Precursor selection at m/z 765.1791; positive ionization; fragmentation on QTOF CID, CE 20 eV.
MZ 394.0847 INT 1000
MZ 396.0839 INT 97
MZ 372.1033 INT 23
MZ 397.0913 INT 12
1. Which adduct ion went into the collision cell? [2M+Na]+
2. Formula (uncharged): C18H17N3O4S
3. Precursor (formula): C36H34N6NaO8S2+
